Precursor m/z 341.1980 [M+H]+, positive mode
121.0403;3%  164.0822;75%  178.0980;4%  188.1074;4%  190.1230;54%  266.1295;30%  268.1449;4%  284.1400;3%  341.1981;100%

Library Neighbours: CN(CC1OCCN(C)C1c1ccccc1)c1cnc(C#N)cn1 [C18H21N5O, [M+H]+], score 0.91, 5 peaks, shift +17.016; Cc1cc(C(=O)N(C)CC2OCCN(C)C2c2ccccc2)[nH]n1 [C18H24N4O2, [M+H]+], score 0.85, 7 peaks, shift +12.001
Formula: C19H24N4O2
Smiles: Cc1ccc(C(=O)N(C)CC2OCCN(C)C2c2ccccc2)nn1
Instrument: Bruker timsTOF Pro 2
Collision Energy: 20 eV
Ccs: 180.4
